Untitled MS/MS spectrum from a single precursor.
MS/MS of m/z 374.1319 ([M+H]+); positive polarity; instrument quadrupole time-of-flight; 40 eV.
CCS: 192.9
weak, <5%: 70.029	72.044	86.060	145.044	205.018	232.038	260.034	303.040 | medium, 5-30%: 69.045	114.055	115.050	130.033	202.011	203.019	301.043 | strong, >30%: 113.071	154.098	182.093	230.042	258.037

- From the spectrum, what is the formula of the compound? C14H23N5O3S2
- Can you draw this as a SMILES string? CC(Sc1nnc(N2CCOCC2)s1)C(=O)NC(=O)NC(C)(C)C
